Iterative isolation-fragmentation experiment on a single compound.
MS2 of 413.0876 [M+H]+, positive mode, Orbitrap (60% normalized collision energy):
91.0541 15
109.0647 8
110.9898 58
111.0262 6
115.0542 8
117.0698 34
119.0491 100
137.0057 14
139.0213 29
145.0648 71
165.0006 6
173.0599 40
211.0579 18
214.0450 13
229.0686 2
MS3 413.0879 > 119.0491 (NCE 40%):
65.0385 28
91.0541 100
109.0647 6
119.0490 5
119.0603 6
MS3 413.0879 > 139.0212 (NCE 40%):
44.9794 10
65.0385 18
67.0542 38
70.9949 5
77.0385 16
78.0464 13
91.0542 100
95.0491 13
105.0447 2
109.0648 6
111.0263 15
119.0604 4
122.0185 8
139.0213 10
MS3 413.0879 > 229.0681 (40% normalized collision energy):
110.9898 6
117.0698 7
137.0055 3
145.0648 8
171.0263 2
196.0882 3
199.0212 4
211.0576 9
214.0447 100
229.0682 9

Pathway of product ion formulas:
C22H21O4S2+ -(C14H14O3S2)-> C8H7O+
C22H21O4S2+ -(C15H14O3S)-> C7H7OS+
C22H21O4S2+ -(C8H8O3S)-> C14H13OS+
Q: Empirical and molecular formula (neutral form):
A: C22H20O4S2
Q: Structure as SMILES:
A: c1cc(C(=O)C(CC(=O)c2ccsc2)S(=O)(=O)c2ccc(C)cc2)ccc1C
